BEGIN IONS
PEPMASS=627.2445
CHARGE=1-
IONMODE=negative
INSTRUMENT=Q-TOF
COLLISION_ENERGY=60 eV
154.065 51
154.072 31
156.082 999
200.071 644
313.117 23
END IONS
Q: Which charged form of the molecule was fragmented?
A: [2M-H]-
Q: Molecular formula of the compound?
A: C17H18N2O4
Q: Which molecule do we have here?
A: 4-(1-methyl-5-phenyl-1H-pyrrole-2-carbonyl)morpholine-3-carboxylic acid
Q: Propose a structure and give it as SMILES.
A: Cn1c(C(=O)N2CCOCC2C(=O)O)ccc1-c1ccccc1
